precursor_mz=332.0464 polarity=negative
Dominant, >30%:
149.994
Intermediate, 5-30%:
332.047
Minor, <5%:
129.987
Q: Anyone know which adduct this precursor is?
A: [M-H]-
Q: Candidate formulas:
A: C11H19ClF2NO2PS (+1.8 ppm), C11H13F2N5OS2 (+2.2 ppm), C13H16FNO4S2 (+9.6 ppm); 85 CHNOPSFCl formulas within 10 ppm
Q: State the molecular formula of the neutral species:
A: C11H13F2N5OS2
Q: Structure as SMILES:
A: Cc1cnc(C(C)(C)NC(=O)Nc2nnc(C(F)F)s2)s1
Q: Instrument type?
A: Bruker timsTOF Pro 2
Q: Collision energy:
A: 20 eV
Q: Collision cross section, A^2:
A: 176.3
